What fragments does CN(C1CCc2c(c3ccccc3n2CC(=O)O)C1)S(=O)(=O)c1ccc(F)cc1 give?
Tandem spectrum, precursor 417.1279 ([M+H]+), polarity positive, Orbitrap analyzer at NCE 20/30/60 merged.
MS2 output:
119.0854 3
120.0888 2
123.0354 3
157.0886 2 C11H11N+
158.9911 3 C6H4FO2S+
167.0733 5
168.0811 22 C12H10N+
169.0888 37
170.0967 5 C12H12N+
179.0225 2
180.0811 8 C13H10N+
182.0968 16 C13H12N+
200.1073 2 C13H14NO+
228.0487 2 C10H11FNO2S+
228.1022 100 C14H14NO2+
239.0262 3
